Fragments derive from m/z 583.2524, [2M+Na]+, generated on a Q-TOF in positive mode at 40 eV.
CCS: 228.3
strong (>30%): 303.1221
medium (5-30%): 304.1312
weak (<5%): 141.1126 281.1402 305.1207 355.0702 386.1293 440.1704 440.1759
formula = C16H16N4O
fragments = 303.1221 C16H16N4NaO+
rdbe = 11
groups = amide; nitrile; benzene ring; piperidine; pyrazole
smiles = c1ccc(C#N)cc1C(=O)N1CCCC(c2ccn[nH]2)C1
